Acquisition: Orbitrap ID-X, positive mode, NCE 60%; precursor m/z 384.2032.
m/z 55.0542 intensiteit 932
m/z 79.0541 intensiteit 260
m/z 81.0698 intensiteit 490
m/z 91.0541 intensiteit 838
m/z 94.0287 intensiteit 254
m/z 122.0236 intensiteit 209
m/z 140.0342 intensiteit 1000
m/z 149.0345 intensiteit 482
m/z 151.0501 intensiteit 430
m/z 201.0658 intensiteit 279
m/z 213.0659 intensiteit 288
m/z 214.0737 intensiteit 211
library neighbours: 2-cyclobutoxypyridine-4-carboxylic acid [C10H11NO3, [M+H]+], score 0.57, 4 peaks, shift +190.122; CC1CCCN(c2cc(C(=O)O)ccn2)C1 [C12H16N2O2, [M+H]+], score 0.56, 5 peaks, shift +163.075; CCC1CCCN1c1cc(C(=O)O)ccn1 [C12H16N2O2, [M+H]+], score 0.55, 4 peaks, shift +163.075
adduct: [M+H]+
formula: C20H25N5O3
fragments: 81.0698 C6H9+, 79.0541 C6H7+, 55.0542 C4H7+
name: 5-{4-[2-cyclopropyl-3-(3-methylpiperidin-1-yl)-3-oxopropyl]-1H-1,2,3-triazol-1-yl}pyridine-3-carboxylic acid
smiles: CC1CCCN(C(=O)C(Cc2cn(-c3cncc(C(=O)O)c3)nn2)C2CC2)C1
